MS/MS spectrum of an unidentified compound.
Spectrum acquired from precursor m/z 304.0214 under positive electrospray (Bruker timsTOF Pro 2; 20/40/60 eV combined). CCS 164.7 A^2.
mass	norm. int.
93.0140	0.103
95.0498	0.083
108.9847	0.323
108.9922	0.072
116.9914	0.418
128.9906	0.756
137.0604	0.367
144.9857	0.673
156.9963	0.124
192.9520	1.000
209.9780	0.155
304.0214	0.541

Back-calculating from [M+H-H2O]+, 304.0214 + 17.0033 yields a neutral mass of 321.0247 Da.
Taking C12H13ClFNO4S from the 83 candidates at 10 ppm (+2.8 ppm error, RDBE 6).
Peak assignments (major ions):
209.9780 C9H5ClNOS+, loss of C3H7FO2
192.9520 C6H3ClFO2S+, loss of C6H9NO
156.9963 C6H5O3S+, loss of C6H7ClFN
128.9906 C6H3ClF+, loss of C6H9NO3S
93.0140 C6H2F+, loss of C6H10ClNO3S
Output: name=rac-(1R,3S)-3-(4-chloro-2-fluorobenzenesulfonamido)cyclopentane-1-carboxylic acid; formula=C12H13ClFNO4S; smiles=O=C(O)C1CCC(NS(=O)(=O)c2ccc(Cl)cc2F)C1
